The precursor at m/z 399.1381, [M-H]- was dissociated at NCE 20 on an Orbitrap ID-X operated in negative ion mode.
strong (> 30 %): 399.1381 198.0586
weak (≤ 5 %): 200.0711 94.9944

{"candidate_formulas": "C21H24N2O4S (-0.8 ppm), C12H23F6N4O2P (-2.3 ppm), C12H23F3N8S2 (+3.6 ppm), C17H17F5N6 (+4.7 ppm); 79 CHNOPSFCl formulas within 5 ppm", "formula": "C21H24N2O4S", "smiles": "c1ccc(C(C)C)cc1S(=O)(=O)NC(=O)CCC1Cc2ccccc2NC1=O"}
